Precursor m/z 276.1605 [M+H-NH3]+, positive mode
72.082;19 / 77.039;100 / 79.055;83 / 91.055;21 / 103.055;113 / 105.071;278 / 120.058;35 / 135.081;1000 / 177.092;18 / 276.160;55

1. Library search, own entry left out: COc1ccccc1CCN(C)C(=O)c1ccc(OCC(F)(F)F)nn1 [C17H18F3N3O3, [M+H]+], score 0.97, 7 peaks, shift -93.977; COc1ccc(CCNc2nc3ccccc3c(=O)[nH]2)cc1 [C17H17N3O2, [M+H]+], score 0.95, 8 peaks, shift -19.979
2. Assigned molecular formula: C16H24N2O3
3. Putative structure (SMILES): COc1ccccc1C(C)CC(=O)N(CC(N)=O)C(C)C
4. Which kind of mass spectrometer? Bruker timsTOF Pro 2
5. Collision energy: stepped 20/40/60 eV
